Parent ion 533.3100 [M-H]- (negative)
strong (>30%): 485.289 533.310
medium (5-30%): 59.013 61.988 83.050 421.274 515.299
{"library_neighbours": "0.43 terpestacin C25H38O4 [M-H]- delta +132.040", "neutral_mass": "534.3193", "candidate_formulas": "C20H43F4N8O2P (-1.9 ppm), C21H43ClF4N8O (-2.2 ppm), C28H48F2O5S (-3.3 ppm), C23H47Cl2F3N6 (-3.5 ppm), C30H46O8 (-3.7 ppm); 89 CHNOPSFCl formulas within 5 ppm", "formula": "C30H46O8", "precursor_ion": "C30H45O8-", "neutral_losses": "H2O (water) to 515.299", "smiles": "CC1(CO)CC(O)C2(C(=O)O)CCC34CC3(C=CC3C5(C)C(O)C(O)C(O)C(C)(CO)C5CCC34C)C2C1", "instrument": "Orbitrap ID-X", "collision_energy": "merged NCE 20/45/60"}
